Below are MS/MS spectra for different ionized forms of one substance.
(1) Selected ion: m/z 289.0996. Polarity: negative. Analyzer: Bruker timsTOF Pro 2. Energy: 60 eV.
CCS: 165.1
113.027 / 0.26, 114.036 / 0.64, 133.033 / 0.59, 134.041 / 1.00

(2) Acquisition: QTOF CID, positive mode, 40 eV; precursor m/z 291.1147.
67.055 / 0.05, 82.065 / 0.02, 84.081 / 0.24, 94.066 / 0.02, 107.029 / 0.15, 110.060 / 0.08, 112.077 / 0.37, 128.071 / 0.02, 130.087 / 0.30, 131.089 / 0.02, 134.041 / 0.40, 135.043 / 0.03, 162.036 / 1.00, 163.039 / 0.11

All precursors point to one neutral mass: 290.1069 from 289.0996 as [M-H]-; 290.1074 from 291.1147 as [M+H]+.
FORMULA: C15H15FN2O3
FRAGMENTS: from the [M-H]- precursor, 134.041 C8H5FN-; 133.033 C8H4FN-; 113.027 C8H3N-
SMILES: O=C(O)C1CCN(C(=O)c2cc3c(F)cccc3[nH]2)CC1
